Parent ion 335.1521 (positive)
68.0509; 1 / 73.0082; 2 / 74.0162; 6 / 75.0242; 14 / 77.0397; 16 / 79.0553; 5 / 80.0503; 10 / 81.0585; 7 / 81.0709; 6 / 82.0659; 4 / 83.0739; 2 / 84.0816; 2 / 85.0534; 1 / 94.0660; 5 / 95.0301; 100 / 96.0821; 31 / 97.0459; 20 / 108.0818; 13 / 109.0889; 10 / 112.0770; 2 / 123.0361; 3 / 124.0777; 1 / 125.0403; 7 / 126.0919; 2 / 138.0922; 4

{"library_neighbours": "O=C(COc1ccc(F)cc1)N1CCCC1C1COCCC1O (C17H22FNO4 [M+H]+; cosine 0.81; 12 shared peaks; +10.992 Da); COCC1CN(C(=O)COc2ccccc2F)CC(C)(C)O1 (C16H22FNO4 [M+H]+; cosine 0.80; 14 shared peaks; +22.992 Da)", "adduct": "[M+H]+", "formula": "C16H19FN4O3", "fragments": "97.0459 C6H6F+, 96.0821 C6H10N+, 95.0301 C6H4F+", "diagnostic_ions": "84.0816 = tetrahydropyridinium (piperidine type)", "smiles": "O=C(COc1cccc(F)c1)N1CCCC(O)(Cn2ccnn2)C1", "instrument": "Bruker timsTOF Pro 2", "collision_energy": "60 eV", "ccs": "170.3"}
